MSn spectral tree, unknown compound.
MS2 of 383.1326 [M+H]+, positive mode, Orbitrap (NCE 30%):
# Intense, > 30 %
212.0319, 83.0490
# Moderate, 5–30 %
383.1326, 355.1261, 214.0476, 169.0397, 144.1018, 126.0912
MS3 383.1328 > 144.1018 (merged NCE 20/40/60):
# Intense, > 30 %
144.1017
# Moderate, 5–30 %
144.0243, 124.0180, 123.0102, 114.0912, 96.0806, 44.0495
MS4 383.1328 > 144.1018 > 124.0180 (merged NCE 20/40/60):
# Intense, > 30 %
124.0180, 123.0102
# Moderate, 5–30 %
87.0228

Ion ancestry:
C17H18F3N4O3+ -(C10H4F3N3O)-> C7H14NO2+
Q: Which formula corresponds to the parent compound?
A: C17H17F3N4O3
Q: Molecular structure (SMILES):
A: O=C(c1cn(-c2cccc(C(F)(F)F)c2)nn1)N1CCOCC12CCOC2
